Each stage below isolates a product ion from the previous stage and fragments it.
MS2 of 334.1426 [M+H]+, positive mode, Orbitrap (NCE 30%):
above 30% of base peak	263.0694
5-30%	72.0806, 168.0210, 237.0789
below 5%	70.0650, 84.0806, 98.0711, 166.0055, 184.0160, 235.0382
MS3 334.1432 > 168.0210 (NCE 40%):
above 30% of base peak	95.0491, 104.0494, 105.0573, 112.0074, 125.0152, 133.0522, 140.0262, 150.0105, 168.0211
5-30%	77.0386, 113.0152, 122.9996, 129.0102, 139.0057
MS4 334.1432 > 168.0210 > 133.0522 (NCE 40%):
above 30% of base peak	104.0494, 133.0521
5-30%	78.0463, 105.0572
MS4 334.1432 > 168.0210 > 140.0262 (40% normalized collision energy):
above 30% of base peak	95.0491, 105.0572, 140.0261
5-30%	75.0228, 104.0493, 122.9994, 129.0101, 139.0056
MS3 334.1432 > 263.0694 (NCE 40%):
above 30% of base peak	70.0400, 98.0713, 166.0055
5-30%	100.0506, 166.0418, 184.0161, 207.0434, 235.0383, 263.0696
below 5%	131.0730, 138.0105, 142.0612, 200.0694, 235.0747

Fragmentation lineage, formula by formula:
C16H21ClN5O+ -(C8H14N4)-> C8H7ClNO+ -(Cl)-> C8H7NO+
C16H21ClN5O+ -(C8H14N4)-> C8H7ClNO+ -(CO)-> C7H7ClN+
C16H21ClN5O+ -(C4H9N)-> C12H12ClN4O+
{"formula": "C16H20ClN5O", "smiles": "CCn1ncnc1CNc1ccc(Cl)cc1C(=O)N1CCCC1"}
